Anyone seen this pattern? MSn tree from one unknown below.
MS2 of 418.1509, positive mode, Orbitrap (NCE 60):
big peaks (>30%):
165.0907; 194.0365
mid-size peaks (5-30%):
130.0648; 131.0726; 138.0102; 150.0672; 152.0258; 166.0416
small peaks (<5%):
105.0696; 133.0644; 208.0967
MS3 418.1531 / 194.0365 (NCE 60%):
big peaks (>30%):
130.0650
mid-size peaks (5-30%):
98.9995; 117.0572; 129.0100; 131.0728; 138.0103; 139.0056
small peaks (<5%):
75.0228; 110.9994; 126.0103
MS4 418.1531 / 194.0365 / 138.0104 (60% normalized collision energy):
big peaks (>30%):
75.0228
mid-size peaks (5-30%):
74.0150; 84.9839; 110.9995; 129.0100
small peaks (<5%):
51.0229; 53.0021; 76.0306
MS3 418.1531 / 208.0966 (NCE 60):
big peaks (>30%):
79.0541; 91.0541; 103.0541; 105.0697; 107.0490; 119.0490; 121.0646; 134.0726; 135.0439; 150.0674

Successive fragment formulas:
C21H25ClN3O4+, minus C11H16N2O3 gives C10H9ClNO+, minus C3H4O gives C7H5ClN+
C21H25ClN3O4+, minus C10H11ClN2O gives C11H14NO3+
{"adduct": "[M+H]+", "formula": "C21H24ClN3O4", "smiles": "COc1ccc(CCNC(=O)NC2CC(=O)N(c3ccc(Cl)cc3)C2)cc1OC"}
